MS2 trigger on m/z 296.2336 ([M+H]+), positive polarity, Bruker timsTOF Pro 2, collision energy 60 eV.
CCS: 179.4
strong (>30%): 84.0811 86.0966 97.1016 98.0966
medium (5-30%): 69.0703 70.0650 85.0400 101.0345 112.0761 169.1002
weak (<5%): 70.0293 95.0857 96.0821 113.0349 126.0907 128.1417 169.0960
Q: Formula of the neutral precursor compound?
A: C16H29N3O2
Q: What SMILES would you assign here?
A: CC1CCC(N(C)C(=O)NCC(=O)N2CCCCC2)CC1
